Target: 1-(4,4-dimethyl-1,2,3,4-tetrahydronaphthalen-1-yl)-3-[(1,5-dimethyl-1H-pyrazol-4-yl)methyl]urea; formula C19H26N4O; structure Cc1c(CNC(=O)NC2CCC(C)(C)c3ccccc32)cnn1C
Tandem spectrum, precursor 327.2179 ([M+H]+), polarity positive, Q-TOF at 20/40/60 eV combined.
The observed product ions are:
97.0762 64 C5H9N2+
109.0764 100 C6H9N2+
117.0703 38 C9H9+
152.0822 25 C7H10N3O+
159.1171 19 C12H15+
327.2180 76 C19H27N4O+
CCS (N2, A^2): 189.1
